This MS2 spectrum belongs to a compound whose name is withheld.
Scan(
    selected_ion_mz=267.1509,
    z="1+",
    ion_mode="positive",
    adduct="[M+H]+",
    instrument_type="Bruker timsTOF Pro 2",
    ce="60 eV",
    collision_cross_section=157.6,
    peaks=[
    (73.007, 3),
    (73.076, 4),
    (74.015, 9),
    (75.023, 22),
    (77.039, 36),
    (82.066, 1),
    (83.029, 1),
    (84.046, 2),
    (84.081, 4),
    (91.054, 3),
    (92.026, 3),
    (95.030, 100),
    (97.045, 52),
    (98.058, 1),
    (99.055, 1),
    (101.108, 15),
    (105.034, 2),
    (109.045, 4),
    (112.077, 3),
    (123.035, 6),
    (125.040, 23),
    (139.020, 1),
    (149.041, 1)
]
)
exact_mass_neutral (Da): 266.1431. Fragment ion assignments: 125.040 C7H6FO+, 97.045 C6H6F+, 95.030 C6H4F+, 77.039 C6H5+, 75.023 C6H3+. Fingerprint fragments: 109.045 = fluorobenzyl, 77.039 = phenyl. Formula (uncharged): C14H19FN2O2. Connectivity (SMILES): C1CNCCCN1C(=O)CCOc1ccccc1F.
